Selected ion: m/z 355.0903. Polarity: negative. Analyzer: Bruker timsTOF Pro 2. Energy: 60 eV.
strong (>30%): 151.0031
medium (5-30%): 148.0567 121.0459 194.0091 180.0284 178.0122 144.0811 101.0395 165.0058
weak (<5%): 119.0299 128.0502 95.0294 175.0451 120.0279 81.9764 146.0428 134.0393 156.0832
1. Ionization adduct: [M-H]-
2. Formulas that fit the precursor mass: C19H17FN2O2S (-5.3 ppm), C12H22F5O2PS (-6.3 ppm), C10H16N10OS2 (+7.2 ppm), C9H17F5N4O3S (+9.6 ppm); 113 CHNOPSFCl formulas within 10 ppm
3. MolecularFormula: C19H17FN2O2S
4. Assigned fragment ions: 194.0091 C9H5FNOS-, 180.0284 C9H7FNS-, 178.0122 C9H5FNS-, 165.0058 C8H4FNS-, 144.0811 C10H10N-, 128.0502 C9H6N-, 101.0395 C8H5-, 95.0294 C6H4F-
5. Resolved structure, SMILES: CCc1ccc(NC(=O)Cn2c(-c3cccc(F)c3)csc2=O)cc1
